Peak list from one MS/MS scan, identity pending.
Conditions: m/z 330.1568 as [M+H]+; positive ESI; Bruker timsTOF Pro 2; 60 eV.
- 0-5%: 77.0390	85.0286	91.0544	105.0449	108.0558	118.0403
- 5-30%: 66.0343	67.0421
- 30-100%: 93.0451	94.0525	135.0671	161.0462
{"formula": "C16H19N5O3", "smiles": "CCc1ccc(C(COC)NC(=O)Nc2nnc3ccccn23)o1", "name": "3-[1-(5-ethylfuran-2-yl)-2-methoxyethyl]-1-{[1,2,4]triazolo[4,3-a]pyridin-3-yl}urea"}
